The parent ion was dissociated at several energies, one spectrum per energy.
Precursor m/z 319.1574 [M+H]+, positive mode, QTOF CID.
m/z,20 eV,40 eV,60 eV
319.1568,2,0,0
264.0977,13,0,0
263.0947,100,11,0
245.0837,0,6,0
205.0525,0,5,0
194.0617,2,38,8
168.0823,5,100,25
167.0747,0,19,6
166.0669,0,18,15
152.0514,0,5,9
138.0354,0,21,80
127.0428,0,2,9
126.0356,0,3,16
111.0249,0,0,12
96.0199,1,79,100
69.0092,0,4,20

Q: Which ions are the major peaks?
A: 263.0947 C12H12FN4O2+; 194.0617 C10H9FNO2+; 168.0823 C9H11FNO+; 166.0669 C9H9FNO+; 138.0354 C7H5FNO+; 126.0356 C6H5FNO+; 111.0249 C6H4FO+
Q: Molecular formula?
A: C16H19FN4O2
Q: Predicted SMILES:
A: CC1CN(C(=O)c2ncn(C(C)(C)C)n2)c2cccc(F)c2O1
Q: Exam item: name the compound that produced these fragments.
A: 4-(1-tert-butyl-1H-1,2,4-triazole-3-carbonyl)-8-fluoro-2-methyl-3,4-dihydro-2H-1,4-benzoxazine
